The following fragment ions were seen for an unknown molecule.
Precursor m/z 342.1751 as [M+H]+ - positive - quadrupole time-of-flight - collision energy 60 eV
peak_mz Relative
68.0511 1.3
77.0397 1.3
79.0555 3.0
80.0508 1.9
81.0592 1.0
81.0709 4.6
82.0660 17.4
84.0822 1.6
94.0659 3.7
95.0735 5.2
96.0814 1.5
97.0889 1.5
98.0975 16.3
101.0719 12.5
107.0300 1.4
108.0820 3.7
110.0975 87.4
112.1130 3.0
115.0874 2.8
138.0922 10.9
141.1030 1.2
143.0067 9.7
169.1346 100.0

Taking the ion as [M+H]+, the neutral mass is 342.1751 - 1.0073 = 341.1678 Da.
Accurate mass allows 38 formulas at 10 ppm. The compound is C17H25ClFN3O (+2.4 ppm, 6 rings plus double bonds).
Going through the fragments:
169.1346 C9H17N2O+, loss of C8H9ClFN
143.0067 C7H5ClF+, loss of C10H21N3O
138.0922 C8H12NO+, loss of C9H14ClFN2
110.0975 C7H12N+, loss of C10H14ClFN2O
101.0719 C4H9N2O+, loss of C13H17ClFN
98.0975 C6H12N+, loss of C11H14ClFN2O
95.0735 C6H9N+, loss of C11H17ClFN2O
82.0660 C5H8N+, loss of C12H18ClFN2O
81.0709 C6H9+, loss of C11H17ClFN3O
Fragment-to-structure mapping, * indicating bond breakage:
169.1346 *CC1CCN(CC(=O)NC)CC1
143.0067 *Cc1cc(F)ccc1Cl
138.0922 *CC1CCN(CC(*)=O)CC1
110.0975 *CC1CCN(C*)CC1
Here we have 2-[4-({[(2-chloro-5-fluorophenyl)methyl](methyl)amino}methyl)piperidin-1-yl]-N-methylacetamide, C17H25ClFN3O, whose SMILES is CNC(=O)CN1CCC(CN(C)Cc2cc(F)ccc2Cl)CC1.
